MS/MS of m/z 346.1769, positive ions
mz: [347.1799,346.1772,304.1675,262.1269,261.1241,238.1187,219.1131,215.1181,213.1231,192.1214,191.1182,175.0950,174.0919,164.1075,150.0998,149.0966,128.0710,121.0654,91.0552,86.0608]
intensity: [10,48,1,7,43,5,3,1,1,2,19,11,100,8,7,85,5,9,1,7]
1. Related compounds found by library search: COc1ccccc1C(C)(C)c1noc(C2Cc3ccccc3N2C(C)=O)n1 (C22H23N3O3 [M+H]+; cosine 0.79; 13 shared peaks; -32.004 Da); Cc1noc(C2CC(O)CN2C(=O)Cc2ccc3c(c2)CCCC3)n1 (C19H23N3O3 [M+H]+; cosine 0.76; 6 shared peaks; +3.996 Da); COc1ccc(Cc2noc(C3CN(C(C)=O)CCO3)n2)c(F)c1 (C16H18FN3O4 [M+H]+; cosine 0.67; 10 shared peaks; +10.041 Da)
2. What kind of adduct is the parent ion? [M+H]+
3. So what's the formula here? C18H23N3O4
4. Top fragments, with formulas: 261.1241 C14H17N2O3+, 238.1187 C11H16N3O3+, 191.1182 C11H15N2O+, 149.0966 C10H13O+, 128.0710 C6H10NO2+, 86.0608 C4H8NO+
5. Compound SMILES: COc1ccccc1C(C)(C)c1noc(C2CN(C(C)=O)CCO2)n1
6. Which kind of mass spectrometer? Bruker timsTOF Pro 2
7. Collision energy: 20 eV
8. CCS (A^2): 172.5
